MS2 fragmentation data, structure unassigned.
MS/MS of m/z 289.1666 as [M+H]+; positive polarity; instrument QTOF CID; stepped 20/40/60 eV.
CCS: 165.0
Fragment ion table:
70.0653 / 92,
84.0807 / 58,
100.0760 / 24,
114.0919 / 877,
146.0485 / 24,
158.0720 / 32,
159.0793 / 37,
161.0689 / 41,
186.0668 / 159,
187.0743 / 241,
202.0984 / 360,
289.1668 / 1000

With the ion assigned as [M+H]+, the free molecule has mass 289.1666 - 1.0073 = 288.1593.
Considering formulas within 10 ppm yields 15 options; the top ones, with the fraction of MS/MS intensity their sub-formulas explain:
C15H20N4O2 +2.4 ppm, 98%
C10H21ClN8 +5.4 ppm, 94%
C10H20F4N4O +6.9 ppm, 89%
C8H17FN10O +7.8 ppm, 100%
Coverage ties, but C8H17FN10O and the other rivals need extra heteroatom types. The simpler C15H20N4O2 is right (+2.4 ppm; RDBE 8).
Top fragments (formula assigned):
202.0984 C11H12N3O+, loss of morpholine (C4H9NO)
186.0668 C10H8N3O+, loss of C5H13NO
158.0720 C9H8N3+, loss of C6H13NO2
114.0919 C6H12NO+, loss of C9H9N3O
84.0807 C5H10N+, loss of C10H11N3O2
70.0653 C4H8N+, loss of C11H13N3O2
Rough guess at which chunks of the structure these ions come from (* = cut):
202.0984 *CCNc1ncnc2cccc(OC)c12
186.0668 *CNc1ncnc2cccc(OC)c12
158.0720 *CNc1ncnc2cccc(*)c12
114.0919 *CCN1CCOCC1
Solution: 5-methoxy-N-[2-(morpholin-4-yl)ethyl]quinazolin-4-amine (C15H20N4O2), SMILES COc1cccc2ncnc(NCCN3CCOCC3)c12.
